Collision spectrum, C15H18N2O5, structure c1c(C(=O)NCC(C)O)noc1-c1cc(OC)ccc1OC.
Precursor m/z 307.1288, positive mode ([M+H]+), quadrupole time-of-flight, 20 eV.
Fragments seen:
strong (>30%): 165.055 232.061 289.119
medium (5-30%): 177.079 204.066 246.101 261.124 307.129
